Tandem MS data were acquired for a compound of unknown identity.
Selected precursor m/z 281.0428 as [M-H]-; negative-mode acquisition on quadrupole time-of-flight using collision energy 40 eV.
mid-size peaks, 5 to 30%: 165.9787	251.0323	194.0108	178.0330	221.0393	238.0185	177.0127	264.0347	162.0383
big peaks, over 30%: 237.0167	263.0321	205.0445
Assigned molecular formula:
C12H14N2O2S2
What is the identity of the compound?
5-[(2-hydroxyethyl)sulfanyl]-8-thia-4,6-diazatricyclo[7.4.0.0,2,7]trideca-1(9),2(7),5-trien-3-one
Structure, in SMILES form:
O=c1[nH]c(SCCO)nc2sc3c(c12)CCCC3
